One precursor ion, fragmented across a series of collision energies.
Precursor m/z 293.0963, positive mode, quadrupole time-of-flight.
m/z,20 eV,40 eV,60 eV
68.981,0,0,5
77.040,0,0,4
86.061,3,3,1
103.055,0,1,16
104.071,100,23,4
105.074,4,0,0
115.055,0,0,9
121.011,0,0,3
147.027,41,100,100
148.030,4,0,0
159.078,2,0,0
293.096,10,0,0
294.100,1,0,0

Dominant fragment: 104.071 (C4H10NO2+) at low energy, 147.027 (C9H7S+) at high energy.
Question: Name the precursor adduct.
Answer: [M+H]+
Question: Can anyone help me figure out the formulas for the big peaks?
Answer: 147.027 C9H7S+, 104.071 C4H10NO2+
Question: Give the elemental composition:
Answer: C14H16N2O3S
Question: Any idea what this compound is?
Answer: rac-1-[(1-benzothiophen-2-yl)methyl]-3-[(3R,4R)-4-hydroxyoxolan-3-yl]urea
Question: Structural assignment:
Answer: O=C(NCc1cc2ccccc2s1)NC1COCC1O
